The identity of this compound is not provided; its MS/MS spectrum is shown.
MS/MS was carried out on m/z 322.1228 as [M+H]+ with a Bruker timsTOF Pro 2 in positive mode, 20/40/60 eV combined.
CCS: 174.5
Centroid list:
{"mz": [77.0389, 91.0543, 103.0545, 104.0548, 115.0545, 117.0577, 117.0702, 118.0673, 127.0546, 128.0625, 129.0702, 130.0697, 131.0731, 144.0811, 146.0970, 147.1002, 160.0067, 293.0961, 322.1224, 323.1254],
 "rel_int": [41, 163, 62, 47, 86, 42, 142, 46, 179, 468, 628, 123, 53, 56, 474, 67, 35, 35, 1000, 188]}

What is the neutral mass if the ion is [M+H]+? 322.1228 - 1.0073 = 321.1155 Da.
Mass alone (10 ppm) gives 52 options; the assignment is C15H19N3O3S, error +2.5 ppm, RDBE 8.
Top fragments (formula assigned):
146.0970 C10H12N+, loss of C5H8N2O3S
144.0811 C10H10N+, loss of C5H10N2O3S
129.0702 C10H9+, loss of C5H11N3O3S
128.0625 C10H8+, loss of C5H12N3O3S
127.0546 C10H7+, loss of C5H13N3O3S
117.0702 C9H9+, loss of C6H11N3O3S
115.0545 C9H7+, loss of C6H13N3O3S
103.0545 C8H7+, loss of C7H13N3O3S
91.0543 C7H7+, loss of C8H13N3O3S; benzyl/tropylium
Assign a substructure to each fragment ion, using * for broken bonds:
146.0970 *C1CNCC1c1ccccc1
144.0811 *C1CNCC1c1ccccc1
103.0545 *CC(*)c1ccccc1
91.0543 *C(*)c1ccccc1
Final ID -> Cc1noc(C)c1S(=O)(=O)NC1CNCC1c1ccccc1 | C15H19N3O3S
